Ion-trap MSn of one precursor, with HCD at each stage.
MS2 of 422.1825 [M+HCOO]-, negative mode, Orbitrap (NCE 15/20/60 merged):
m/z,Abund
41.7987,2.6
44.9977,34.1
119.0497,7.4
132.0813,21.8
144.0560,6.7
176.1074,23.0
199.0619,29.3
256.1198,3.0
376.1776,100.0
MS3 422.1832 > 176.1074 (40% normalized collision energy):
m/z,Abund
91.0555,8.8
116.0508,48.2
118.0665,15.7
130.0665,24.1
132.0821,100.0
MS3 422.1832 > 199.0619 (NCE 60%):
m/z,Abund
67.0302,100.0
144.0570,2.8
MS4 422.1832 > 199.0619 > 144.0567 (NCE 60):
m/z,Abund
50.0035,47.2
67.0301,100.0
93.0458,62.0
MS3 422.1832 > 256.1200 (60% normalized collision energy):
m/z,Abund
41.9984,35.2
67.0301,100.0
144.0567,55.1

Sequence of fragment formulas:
C22H24N5O4- -(C11H10N4O3)-> C11H14NO-
C22H24N5O4- -(C12H17NO3)-> C10H7N4O- -(C2HNO)-> C8H6N3-
C22H24N5O4- -(C9H10O3)-> C13H14N5O-
1. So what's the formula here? C21H23N5O2
2. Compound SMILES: CC1CN(C(=O)NCc2ccc(-n3ccnc3)nc2)CC(c2ccccc2)O1
